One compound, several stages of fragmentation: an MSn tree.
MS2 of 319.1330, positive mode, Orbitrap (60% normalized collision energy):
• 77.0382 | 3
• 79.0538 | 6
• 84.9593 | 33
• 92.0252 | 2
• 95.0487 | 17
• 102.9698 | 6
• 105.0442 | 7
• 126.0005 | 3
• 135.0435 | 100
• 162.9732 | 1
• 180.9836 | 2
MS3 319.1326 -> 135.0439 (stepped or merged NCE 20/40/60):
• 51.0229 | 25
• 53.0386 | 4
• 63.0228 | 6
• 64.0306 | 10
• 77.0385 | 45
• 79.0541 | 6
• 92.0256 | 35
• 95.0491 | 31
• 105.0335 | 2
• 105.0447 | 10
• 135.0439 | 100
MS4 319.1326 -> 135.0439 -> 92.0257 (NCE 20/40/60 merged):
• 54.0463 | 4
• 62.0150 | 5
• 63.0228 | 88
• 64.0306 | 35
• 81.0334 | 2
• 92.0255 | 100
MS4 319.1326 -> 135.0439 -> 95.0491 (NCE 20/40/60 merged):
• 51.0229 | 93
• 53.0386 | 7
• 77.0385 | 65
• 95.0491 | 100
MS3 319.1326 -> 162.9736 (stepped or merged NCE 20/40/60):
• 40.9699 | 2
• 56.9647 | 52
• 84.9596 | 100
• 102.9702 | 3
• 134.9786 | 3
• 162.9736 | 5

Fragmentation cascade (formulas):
C21H19O3+ -(C13H12O)-> C8H7O2+ -(C2H3O)-> C6H4O+
C21H19O3+ -(C13H12O)-> C8H7O2+ -(C2O)-> C6H7O+
Precursor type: [M+H]+. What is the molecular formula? C21H18O3. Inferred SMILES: COc1ccccc1C(=O)Oc1ccc(-c2ccc(C)cc2)cc1.
